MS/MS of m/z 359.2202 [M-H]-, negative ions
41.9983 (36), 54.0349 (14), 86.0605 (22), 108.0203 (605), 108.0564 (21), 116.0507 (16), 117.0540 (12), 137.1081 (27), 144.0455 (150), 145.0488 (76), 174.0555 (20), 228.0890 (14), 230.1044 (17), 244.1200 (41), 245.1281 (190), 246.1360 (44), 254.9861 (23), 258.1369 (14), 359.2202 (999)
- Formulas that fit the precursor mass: C18H28N6O2 (+0.3 ppm), C15H29FN6O3 (-2.9 ppm), C17H33ClN4O2 (-4.8 ppm); 15 CHNOPSFCl formulas within 5 ppm
- Suggest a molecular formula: C18H28N6O2
- Top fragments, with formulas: 246.1360 C12H16N5O-, 244.1200 C12H14N5O-, 108.0203 C4H2N3O-
- Rings/DBs: 8
- Structure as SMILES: Cn1cc(C(=O)Nc2cnn(CCN3CCOCC3)c2)c(C(C)(C)C)n1
- Instrument: Orbitrap ID-X, MSn scans merged into one pseudo-MS2
- Energy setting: NCE 20/40/45/60 merged
